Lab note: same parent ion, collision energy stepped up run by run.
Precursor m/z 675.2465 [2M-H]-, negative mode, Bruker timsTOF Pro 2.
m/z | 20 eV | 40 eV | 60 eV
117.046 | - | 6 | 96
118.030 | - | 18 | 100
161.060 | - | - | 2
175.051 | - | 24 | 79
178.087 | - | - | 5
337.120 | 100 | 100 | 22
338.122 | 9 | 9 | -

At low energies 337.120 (C19H17N2O4-) dominates the spectrum; 118.030 (C7H4NO-) does so at high energies.
fragments: 337.120 C19H17N2O4-; 175.051 C9H7N2O2-; 118.030 C7H4NO-
formula: C19H18N2O4
smiles: Cc1ccc(C(CC(=O)O)NC(=O)COc2ccc(C#N)cc2)cc1
